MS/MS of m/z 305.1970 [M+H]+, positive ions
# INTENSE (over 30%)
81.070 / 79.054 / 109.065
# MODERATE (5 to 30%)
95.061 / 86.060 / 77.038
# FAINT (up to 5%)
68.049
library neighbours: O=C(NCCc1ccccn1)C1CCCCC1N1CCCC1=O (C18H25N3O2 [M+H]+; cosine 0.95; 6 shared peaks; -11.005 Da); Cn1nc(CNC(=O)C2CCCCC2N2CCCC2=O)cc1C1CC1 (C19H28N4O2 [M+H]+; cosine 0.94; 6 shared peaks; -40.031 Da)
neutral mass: 304.1899
candidate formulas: C16H24N4O2 (-0.7 ppm), C9H21FN10O (+4.4 ppm), C14H29N2O3P (-6.1 ppm); 13 CHNOPSFCl formulas within 10 ppm
formula: C16H24N4O2
fragments: 109.065 C7H9O+; 95.061 C5H7N2+; 86.060 C4H8NO+; 81.070 C6H9+; 79.054 C6H7+; 77.038 C6H5+
smiles: C1CCCC(N2CCCC2=O)C1C(=O)NCc1cn(C)cn1
name: rac-(1R,2S)-N-[(1-methyl-1H-imidazol-4-yl)methyl]-2-(2-oxopyrrolidin-1-yl)cyclohexane-1-carboxamide
instrument: Bruker timsTOF Pro 2
collision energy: 60 eV
ccs: 170.0
